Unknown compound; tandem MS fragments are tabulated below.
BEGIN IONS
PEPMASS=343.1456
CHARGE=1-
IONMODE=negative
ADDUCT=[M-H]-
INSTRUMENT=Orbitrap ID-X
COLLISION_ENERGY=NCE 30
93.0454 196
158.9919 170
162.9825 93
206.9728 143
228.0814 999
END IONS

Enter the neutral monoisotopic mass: 344.1518. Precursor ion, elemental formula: C14H23N4O4S-. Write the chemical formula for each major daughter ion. 228.0814 C9H14N3O2S-. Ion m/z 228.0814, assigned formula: C9H14N3O2S-. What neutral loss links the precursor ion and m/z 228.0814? C5H9NO2. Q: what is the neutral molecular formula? C14H24N4O4S. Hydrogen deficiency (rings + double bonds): 5. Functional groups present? alcohol, sulfonamide, urea, pyridine. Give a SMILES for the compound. CCC(CO)NC(=O)Nc1ccc(S(=O)(=O)NC(C)(C)C)cn1.
